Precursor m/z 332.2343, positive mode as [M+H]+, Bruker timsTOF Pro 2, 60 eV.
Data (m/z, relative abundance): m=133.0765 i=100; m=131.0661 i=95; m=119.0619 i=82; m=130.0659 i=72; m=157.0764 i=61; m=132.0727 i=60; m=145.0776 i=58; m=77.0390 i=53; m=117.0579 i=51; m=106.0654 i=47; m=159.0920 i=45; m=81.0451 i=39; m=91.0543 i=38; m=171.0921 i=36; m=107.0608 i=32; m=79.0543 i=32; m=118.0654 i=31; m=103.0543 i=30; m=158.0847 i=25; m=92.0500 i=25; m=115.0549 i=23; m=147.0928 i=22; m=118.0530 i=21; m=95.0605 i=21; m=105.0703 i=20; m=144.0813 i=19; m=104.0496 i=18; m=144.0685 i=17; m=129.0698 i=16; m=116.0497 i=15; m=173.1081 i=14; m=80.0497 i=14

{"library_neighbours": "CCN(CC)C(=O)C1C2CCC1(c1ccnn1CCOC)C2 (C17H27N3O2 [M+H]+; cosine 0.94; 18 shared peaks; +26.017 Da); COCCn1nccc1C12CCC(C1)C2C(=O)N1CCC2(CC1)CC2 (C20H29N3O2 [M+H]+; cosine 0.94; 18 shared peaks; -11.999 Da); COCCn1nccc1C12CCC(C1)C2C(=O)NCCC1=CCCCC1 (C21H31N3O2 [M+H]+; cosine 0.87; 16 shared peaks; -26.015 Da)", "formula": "C19H29N3O2", "smiles": "CCC1(CNC(=O)C2C3CCC2(c2ccnn2CCOC)C3)CC1"}
